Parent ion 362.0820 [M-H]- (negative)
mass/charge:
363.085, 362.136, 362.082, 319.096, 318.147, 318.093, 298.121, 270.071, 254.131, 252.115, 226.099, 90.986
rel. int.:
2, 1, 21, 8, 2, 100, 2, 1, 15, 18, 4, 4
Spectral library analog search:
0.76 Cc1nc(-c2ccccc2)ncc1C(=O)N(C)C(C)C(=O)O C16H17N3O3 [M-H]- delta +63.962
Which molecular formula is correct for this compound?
C16H17N3O5S
Annotate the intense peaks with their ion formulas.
318.093 C15H16N3O3S-, 254.131 C15H16N3O-, 252.115 C15H14N3O-, 226.099 C13H12N3O-, 90.986 C2H3O2S-
Losses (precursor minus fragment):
CO2 (carbon dioxide) to 318.093
Unsaturation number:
10
Which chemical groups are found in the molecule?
carboxylic acid, amide, sulfone, benzene ring, pyrazole
What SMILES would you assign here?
O=C(O)c1ccn(-c2cccc(CNC(=O)C3CCS(=O)(=O)C3)c2)n1
Exam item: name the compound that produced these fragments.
1-(3-{[(1,1-dioxo-1lambda6-thiolan-3-yl)formamido]methyl}phenyl)-1H-pyrazole-3-carboxylic acid
Instrument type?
Bruker timsTOF Pro 2
Energy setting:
20 eV
CCS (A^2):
194.0
